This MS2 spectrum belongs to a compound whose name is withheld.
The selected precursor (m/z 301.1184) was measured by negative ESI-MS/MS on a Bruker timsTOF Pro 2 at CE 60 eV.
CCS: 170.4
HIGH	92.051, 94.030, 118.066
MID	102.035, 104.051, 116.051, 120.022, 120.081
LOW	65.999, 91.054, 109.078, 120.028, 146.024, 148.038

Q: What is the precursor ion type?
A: [M-H]-
Q: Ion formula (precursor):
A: C16H17N2O4-
Q: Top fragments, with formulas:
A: 118.066 C8H8N-; 116.051 C8H6N-; 104.051 C7H6N-; 94.030 C5H4NO-; 92.051 C6H6N-
Q: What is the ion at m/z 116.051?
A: C8H6N-
Q: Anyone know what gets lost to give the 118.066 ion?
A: C8H9NO4
Q: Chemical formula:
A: C16H18N2O4
Q: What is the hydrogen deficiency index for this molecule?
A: 9
Q: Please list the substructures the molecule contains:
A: carboxylic acid, aniline nitrogen, benzene ring
Q: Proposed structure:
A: O1CCc2onc(CN(CC)c3cccc(C(=O)O)c3)c2C1
